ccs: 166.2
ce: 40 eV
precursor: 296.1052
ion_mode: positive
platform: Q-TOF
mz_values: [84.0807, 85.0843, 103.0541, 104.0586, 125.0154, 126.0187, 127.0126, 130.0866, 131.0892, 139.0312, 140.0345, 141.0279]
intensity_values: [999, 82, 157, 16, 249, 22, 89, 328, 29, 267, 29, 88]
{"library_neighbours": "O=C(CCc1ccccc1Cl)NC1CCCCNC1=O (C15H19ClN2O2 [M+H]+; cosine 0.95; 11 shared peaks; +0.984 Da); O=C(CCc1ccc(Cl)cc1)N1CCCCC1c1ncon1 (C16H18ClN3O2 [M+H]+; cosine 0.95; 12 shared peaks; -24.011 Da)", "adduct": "[M+H]+", "candidate_formulas": "C15H18ClNO3 (+1.4 ppm), C21H13NO (-6.1 ppm), C16H13N3O3 (+7.6 ppm); 35 CHNOPSFCl formulas within 10 ppm", "formula": "C15H18ClNO3", "fragments": "139.0312 C8H8Cl+, 130.0866 C6H12NO2+, 125.0154 C7H6Cl+, 103.0541 C8H7+, 84.0807 C5H10N+", "diagnostic_ions": "125.0154 = chlorobenzyl, 84.0807 = tetrahydropyridinium (piperidine type)", "name": "(2R)-1-[3-(4-chlorophenyl)propanoyl]piperidine-2-carboxylic acid", "smiles": "O=C(O)C1CCCCN1C(=O)CCc1ccc(Cl)cc1"}
